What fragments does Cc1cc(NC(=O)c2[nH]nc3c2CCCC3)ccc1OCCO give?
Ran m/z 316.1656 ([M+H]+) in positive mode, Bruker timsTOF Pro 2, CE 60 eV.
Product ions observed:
77.0392  0.08 C6H5+, 80.0501  0.03, 91.0547  0.03 C7H7+, 94.0657  0.07 C6H8N+, 104.0501  0.02 C7H6N+, 121.0401  0.09 C6H5N2O+
121.0764  0.02 C7H9N2+, 149.0713  1.00 C8H9N2O+
Collision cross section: 182.6
